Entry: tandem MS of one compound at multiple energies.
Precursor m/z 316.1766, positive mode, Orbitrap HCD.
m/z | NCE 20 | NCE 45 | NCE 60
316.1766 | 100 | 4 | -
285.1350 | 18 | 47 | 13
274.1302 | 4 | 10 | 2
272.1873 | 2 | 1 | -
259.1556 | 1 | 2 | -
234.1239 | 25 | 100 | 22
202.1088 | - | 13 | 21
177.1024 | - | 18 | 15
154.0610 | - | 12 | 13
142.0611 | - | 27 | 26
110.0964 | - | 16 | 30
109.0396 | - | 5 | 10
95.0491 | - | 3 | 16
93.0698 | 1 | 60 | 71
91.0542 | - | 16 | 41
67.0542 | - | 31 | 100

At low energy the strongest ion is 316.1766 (C16H22N5O2+), but at high energy 67.0542 (C5H7+) outgrows it.
1. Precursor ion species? [M+H]+
2. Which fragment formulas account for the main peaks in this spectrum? 285.1350 C15H17N4O2+, 274.1302 C13H16N5O2+, 234.1239 C12H16N3O2+, 154.0610 C6H8N3O2+, 142.0611 C5H8N3O2+, 110.0964 C7H12N+, 109.0396 C5H5N2O+, 93.0698 C7H9+
3. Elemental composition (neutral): C16H21N5O2
4. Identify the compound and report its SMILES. Cc1cnn(C2CC3CCC(C2)N3c2cc(=O)n(C)c(=O)[nH]2)c1
